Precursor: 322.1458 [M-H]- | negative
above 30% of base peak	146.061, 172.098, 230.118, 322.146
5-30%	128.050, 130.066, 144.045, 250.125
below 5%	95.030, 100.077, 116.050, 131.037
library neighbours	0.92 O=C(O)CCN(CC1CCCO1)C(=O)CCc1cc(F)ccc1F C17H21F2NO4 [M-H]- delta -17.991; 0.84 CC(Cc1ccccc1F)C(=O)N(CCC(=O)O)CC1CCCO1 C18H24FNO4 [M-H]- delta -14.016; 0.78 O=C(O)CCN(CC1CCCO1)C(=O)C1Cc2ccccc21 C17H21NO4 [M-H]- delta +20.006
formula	C17H22FNO4
fragments	250.125 C14H17FNO2-; 230.118 C14H16NO2-; 172.098 C8H14NO3-; 146.061 C9H8NO-; 144.045 C9H6NO-; 130.066 C9H8N-
rdbe	7
smiles	O=C(O)CCN(CC1CCCO1)C(=O)CCc1ccccc1F
instrument	Bruker timsTOF Pro 2
collision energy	stepped 20/40/60 eV
ccs	177.3
